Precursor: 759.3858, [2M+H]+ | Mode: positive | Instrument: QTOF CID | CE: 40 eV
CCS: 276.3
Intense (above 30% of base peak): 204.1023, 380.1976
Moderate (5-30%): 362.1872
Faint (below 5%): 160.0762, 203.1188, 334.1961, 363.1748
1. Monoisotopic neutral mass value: 379.1896
2. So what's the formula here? C22H25N3O3
3. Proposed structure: CCN(CC)C(=O)c1ccc(C(=O)NC2CCN(c3ccccc3)C2=O)cc1
